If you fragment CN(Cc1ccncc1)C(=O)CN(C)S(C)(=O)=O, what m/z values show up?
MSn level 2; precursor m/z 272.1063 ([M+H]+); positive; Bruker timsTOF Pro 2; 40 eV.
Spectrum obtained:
93.0577   100 C6H7N+
121.0768   52 C7H9N2+
107.0610   36 C6H7N2+
122.0275   12 C3H8NO2S+
80.0499   11 C5H6N+
92.0498   9 C6H6N+
151.0873   8 C8H11N2O+
106.0657   6 C7H8N+
Collision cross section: 156.4
